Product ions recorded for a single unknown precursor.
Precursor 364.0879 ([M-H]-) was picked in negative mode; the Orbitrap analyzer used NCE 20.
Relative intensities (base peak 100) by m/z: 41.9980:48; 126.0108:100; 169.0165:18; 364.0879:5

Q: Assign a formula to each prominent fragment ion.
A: 41.9980 CNO-
Q: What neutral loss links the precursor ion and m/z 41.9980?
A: C16H19ClN2OS
Q: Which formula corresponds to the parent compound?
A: C17H20ClN3O2S
Q: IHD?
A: 9
Q: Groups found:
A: tertiary amine, urea, benzene ring, morpholine, thiophene, aryl chloride
Q: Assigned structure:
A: O=C(NCC(c1cccs1)N1CCOCC1)Nc1cccc(Cl)c1
